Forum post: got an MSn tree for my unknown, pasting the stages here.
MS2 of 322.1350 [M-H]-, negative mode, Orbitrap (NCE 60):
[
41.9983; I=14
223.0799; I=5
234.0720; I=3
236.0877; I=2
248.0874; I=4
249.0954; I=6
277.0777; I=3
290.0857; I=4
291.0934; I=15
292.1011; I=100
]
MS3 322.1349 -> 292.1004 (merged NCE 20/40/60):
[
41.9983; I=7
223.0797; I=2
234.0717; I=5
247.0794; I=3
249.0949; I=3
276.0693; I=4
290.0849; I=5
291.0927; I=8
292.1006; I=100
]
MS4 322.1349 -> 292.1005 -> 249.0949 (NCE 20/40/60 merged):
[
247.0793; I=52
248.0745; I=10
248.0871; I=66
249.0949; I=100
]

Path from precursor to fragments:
C19H17FN3O- -(CH4N)-> C18H13FN2O- -(CHNO)-> C17H12FN-
formula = C19H18FN3O
class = Indoles
name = Rucaparib
smiles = CNCc1ccc(-c2[nH]c3cc(F)cc4c3c2CCNC4=O)cc1
